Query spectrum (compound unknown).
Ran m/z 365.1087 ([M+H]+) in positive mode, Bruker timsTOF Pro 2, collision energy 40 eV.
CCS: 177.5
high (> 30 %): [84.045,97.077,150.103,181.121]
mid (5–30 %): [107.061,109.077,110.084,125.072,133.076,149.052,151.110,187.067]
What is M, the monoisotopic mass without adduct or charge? 364.1005. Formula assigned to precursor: C16H18FN4O3S+. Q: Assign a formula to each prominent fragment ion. 150.103 C8H12N3+, 97.077 C5H9N2+, 84.045 C4H6NO+. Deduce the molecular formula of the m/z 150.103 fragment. C8H12N3+. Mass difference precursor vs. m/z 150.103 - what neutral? C8H6FNO3S. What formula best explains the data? C16H17FN4O3S. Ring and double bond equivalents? 10. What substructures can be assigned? nitrile; sulfonamide; benzene ring; pyrazole; aryl fluoride. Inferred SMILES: CCn1cc(C2OCCC2NS(=O)(=O)c2cccc(F)c2C#N)cn1.
